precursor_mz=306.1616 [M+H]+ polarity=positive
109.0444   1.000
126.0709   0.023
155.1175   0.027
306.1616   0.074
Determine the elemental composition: C16H20FN3O2. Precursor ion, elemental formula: C16H21FN3O2+. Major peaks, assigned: 109.0444 C7H6F+. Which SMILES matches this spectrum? CCC(C)Cc1nc(CC(=O)NCc2ccccc2F)no1. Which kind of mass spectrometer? Orbitrap ID-X. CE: 20% (normalized).
